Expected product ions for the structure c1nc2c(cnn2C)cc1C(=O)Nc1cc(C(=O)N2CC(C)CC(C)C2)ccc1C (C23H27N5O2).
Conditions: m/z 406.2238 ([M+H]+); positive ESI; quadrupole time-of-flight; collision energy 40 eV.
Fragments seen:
| m/z | rel. int. | ion |
|---|---|---|
| 160.0513 | 34 | C8H6N3O+ |
| 238.0988 | 5 |  |
| 250.0970 | 3 | C15H12N3O+ |
| 265.1092 | 7 | C15H13N4O+ |
| 293.1041 | 100 | C16H13N4O2+ |
Ion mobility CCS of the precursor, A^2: 208.4
